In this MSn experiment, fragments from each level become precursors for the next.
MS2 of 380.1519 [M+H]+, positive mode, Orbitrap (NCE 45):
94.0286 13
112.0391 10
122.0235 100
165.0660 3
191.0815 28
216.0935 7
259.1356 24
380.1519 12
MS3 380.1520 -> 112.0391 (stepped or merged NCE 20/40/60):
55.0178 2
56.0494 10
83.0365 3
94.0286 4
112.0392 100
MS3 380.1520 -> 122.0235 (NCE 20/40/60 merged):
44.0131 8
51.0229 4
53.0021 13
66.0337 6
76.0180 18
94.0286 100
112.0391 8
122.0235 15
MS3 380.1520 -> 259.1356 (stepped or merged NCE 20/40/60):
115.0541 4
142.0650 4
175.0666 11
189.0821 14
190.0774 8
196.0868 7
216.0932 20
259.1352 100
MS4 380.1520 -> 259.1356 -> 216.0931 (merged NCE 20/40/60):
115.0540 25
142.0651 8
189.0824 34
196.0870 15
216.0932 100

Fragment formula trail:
C20H19FN5O2+ -(C14H15FN4)-> C6H4NO2+
C20H19FN5O2+ -(C6H3NO2)-> C14H16FN4+ -(C2H5N)-> C12H11FN3+
formula	C20H18FN5O2
smiles	O=C(c1cncc(O)c1)N1CCN(c2ncnc(-c3ccccc3)c2F)CC1
